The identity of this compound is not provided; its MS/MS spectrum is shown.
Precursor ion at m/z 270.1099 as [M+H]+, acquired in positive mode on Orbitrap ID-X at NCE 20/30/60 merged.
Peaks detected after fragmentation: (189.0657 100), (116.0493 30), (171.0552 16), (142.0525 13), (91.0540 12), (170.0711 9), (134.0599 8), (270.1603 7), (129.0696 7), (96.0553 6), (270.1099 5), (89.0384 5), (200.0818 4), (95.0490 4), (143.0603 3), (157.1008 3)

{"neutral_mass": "269.1025", "precursor_ion": "C12H12N7O+", "fragments": "200.0818 C11H10N3O+; 171.0552 C10H7N2O+; 170.0711 C10H8N3+; 142.0525 C9H6N2+; 96.0553 C4H6N3+", "formula": "C12H11N7O", "rdbe": "11", "groups": "amide; benzene ring; pyrazole", "smiles": "O=C(NCc1nn[nH]n1)c1ccn(-c2ccccc2)n1"}
